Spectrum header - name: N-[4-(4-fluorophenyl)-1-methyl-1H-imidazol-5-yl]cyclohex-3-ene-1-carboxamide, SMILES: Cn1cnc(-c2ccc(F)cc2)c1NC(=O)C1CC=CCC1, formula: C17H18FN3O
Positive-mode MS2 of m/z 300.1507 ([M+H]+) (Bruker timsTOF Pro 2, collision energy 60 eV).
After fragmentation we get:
mass_to_charge:124.056; ab:100
mass_to_charge:122.040; ab:61
mass_to_charge:81.070; ab:56
mass_to_charge:79.054; ab:56
mass_to_charge:190.078; ab:50
mass_to_charge:109.045; ab:43
mass_to_charge:192.094; ab:38
mass_to_charge:134.040; ab:36
mass_to_charge:191.085; ab:33
mass_to_charge:123.048; ab:33
mass_to_charge:136.056; ab:30
mass_to_charge:150.059; ab:29
mass_to_charge:149.054; ab:27
mass_to_charge:151.067; ab:25
mass_to_charge:177.070; ab:24
mass_to_charge:97.045; ab:19
mass_to_charge:165.082; ab:19
mass_to_charge:77.039; ab:18
mass_to_charge:135.048; ab:15
mass_to_charge:138.072; ab:11
